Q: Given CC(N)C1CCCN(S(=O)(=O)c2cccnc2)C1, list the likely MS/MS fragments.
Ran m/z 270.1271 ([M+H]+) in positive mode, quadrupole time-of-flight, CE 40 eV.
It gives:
78.035;100
80.050;3
82.066;8
83.074;3
83.086;4
96.081;7
110.097;18
126.001;2
141.996;21
144.012;3
185.039;15
211.054;4
